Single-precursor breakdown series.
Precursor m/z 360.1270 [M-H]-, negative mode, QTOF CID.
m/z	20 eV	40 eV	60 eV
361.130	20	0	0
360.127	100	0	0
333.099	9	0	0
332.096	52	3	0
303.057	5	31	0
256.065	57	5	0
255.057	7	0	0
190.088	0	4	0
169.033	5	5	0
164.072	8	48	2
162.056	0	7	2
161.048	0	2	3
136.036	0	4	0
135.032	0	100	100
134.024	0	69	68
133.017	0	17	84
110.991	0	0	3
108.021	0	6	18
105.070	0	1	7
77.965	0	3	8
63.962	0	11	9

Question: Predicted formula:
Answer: C19H23NO4S
Question: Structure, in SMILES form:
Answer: CCOc1ccc2c(c1)C(NS(=O)(=O)Cc1ccccc1C)CCO2
